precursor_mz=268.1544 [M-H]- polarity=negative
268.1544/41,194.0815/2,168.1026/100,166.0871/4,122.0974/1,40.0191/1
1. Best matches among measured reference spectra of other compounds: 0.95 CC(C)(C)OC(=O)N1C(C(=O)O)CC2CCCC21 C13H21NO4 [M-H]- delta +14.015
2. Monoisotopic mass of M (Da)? 269.1627
3. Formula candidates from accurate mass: C9H24ClN5O2 (-0.7 ppm), C15H24FNS (+1.2 ppm), C7H20FN7O3 (+1.9 ppm), C12H25F2NOS (-3.0 ppm), C14H23NO4 (-3.8 ppm); 6 CHNOPSFCl formulas within 5 ppm
4. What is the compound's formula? C14H23NO4
5. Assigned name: Boc-L-Octahydroindole-2-carboxylic acid
6. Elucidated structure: C12CCCCC1N(C(=O)OC(C)(C)C)C(C(=O)O)C2
7. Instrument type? Orbitrap ID-X, MSn scans merged into one pseudo-MS2
8. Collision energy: stepped or merged NCE 20/40/45/60
